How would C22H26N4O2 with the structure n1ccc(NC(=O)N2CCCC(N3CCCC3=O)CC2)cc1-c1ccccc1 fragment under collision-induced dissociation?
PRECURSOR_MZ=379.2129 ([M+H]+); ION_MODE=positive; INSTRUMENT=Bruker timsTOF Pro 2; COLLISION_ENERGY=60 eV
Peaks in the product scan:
197.072=100
119.024=9
98.097=7
96.045=4
138.092=3
CCS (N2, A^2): 195.9
